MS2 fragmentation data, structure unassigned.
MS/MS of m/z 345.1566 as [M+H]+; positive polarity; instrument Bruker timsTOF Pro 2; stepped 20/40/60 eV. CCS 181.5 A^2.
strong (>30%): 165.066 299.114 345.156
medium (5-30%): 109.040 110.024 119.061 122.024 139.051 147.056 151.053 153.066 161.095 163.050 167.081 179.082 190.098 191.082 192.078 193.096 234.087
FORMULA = C17H20N4O4
SMILES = c1(C(=O)OCC)ccc(N2CCN(C(=O)c3cc(C)on3)CC2)nc1
